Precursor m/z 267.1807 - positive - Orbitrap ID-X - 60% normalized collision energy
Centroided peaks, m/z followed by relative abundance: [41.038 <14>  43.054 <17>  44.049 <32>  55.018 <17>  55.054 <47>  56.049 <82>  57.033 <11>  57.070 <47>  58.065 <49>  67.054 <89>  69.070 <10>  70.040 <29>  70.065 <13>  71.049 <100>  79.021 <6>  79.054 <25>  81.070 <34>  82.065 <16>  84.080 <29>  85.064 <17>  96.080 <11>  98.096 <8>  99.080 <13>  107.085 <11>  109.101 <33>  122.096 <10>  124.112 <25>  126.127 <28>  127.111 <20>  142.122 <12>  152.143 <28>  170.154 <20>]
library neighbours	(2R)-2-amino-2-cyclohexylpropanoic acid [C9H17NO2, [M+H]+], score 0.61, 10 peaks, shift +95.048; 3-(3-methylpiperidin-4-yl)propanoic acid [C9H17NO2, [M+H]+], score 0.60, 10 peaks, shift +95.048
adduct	[M+H]+
neutral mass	266.1743
candidate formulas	C8H23ClN8 (0.0 ppm), C12H26O6 (+1.8 ppm), C13H22N4O2 (-3.2 ppm)
formula	C13H22N4O2
fragments	71.049 C4H7O+, 67.054 C5H7+, 56.049 C3H6N+
smiles	CCCC1(CO)CCCN1C(=O)C(C)n1cncn1
